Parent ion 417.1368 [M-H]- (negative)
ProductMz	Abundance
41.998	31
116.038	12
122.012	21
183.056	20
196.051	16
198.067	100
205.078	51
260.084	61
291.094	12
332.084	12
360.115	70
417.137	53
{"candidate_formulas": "C23H19FN4O3 (-0.1 ppm), C14H30N2O8S2 (-0.7 ppm), C17H26F4O5S (+0.9 ppm), C16H24F5N2O3P (-0.9 ppm); 96 CHNOPSFCl formulas within 5 ppm", "formula": "C23H19FN4O3", "diagnostic_ions": "41.998 = cyanate", "rdbe": "16", "smiles": "C#CCNC(=O)c1cccc(-c2noc(C3CC(=O)N(C)C3c3ccc(F)cc3)n2)c1", "instrument": "Orbitrap ID-X", "collision_energy": "NCE 20/30/60 merged"}
